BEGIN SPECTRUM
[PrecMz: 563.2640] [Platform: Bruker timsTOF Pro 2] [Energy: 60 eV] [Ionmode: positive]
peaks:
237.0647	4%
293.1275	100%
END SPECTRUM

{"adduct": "[2M+Na]+", "formula": "C16H18N2O2", "smiles": "C1(C)(C)CC(C)c2ccccc2N1C(=O)c1cocn1"}
